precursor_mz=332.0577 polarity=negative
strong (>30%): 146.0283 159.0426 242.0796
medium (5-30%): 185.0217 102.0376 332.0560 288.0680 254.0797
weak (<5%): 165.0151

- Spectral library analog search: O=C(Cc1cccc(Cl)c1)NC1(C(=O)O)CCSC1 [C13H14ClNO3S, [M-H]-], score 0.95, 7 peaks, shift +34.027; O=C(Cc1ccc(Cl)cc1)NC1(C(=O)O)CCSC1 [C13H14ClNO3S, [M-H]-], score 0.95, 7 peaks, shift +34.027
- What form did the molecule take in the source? [M-H]-
- Neutral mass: 333.0646
- Molecular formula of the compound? C14H14F3NO3S
- Interpreted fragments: 242.0796 C12H11F3NO-, 185.0217 C9H4F3O-, 159.0426 C8H6F3-, 146.0283 C5H8NO2S-, 102.0376 C4H8NS-
- Suggested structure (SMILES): O=C(Cc1ccc(C(F)(F)F)cc1)NC1(C(=O)O)CCSC1
- Instrument: Bruker timsTOF Pro 2
- Which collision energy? stepped 20/40/60 eV
- CCS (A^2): 176.7
